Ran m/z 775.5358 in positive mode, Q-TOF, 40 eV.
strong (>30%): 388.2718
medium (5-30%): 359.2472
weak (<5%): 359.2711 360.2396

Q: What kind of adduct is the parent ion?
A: [2M+H]+
Q: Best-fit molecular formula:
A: C21H33N5O2
Q: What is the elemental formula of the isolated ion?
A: C42H67N10O4+
Q: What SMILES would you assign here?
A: CC1(C)CNC1C1CCN(C(=O)c2cc3n(n2)CC2(CCNCC2)OC3)CC1
